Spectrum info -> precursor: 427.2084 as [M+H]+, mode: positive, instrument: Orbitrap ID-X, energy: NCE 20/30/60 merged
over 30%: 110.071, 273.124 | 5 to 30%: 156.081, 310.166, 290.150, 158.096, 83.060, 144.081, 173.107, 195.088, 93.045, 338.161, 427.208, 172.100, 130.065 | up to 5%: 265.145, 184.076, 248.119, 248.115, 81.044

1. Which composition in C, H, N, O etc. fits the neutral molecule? C21H26N6O4
2. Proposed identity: His-[D-2-ME-Trp]-Ala
3. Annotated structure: Cc1[nH]c2ccccc2c1CC(NC(=O)C(N)Cc1cnc[nH]1)C(=O)NC(C)C(=O)O
